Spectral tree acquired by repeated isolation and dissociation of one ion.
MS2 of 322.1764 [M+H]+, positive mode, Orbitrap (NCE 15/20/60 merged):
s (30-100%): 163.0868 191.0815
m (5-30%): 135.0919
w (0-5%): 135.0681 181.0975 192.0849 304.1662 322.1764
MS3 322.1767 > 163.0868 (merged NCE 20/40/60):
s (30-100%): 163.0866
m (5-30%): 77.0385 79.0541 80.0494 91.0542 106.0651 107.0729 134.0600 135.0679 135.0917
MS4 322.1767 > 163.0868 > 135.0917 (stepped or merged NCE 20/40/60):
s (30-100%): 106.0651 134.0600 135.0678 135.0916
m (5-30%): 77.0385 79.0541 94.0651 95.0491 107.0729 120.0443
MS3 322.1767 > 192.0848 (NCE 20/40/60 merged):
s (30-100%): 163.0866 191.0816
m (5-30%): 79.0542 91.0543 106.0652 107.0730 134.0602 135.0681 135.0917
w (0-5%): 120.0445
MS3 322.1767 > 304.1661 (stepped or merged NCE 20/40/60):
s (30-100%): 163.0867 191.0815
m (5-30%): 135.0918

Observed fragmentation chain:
C16H24N3O4+ -(C7H13NO3)-> C9H11N2O+ -(CO)-> C8H11N2+
C16H24N3O4+ -(H2O)-> C16H22N3O3+
- Which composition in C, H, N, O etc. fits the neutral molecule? C16H23N3O4
- Propose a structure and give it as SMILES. CCC(C)C(NC(=O)Cn1nc2c(cc1=O)CCCC2)C(=O)O
